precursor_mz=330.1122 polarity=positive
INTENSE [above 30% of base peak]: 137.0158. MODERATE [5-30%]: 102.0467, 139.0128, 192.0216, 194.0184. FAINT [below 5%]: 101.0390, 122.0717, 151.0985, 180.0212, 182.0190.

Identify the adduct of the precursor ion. [M+H]+. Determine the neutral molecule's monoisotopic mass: 329.1043. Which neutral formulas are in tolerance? C16H16ClN5O (+1.8 ppm), C7H17F5N5O2P (+2.8 ppm), C11H22ClFN3O3P (-6.7 ppm), C9H12F5N7O (+7.8 ppm); 61 CHNOPSFCl formulas within 10 ppm. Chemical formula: C16H16ClN5O. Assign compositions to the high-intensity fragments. 192.0216 C10H7ClNO+; 151.0985 C7H11N4+; 122.0717 C6H8N3+. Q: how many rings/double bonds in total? 11. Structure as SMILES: Clc1ccc(-c2cnc(CNC3CCc4ncnn4C3)o2)cc1. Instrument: Bruker timsTOF Pro 2. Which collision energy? 40 eV. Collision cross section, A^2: 184.9.
